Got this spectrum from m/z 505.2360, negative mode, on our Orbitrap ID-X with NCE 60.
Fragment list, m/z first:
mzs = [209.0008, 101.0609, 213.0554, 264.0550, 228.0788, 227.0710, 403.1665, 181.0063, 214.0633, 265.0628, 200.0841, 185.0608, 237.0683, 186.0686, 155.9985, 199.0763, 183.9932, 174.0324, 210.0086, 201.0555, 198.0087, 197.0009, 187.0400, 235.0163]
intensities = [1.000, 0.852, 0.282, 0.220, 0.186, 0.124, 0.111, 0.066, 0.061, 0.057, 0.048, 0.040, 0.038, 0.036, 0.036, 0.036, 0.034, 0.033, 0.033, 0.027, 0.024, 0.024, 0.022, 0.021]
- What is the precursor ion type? [M-H]-
- What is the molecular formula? C28H39ClO6
- Identify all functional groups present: ester, ketone, aldehyde, phenol, benzene ring, aryl chloride
- Structure, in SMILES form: CC(=CCc1c(O)c(Cl)c(C)c(C=O)c1O)C(CC1(C)C(C)CCC(=O)C1C)OC(=O)CC(C)C
- Name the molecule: Cylindrol A4
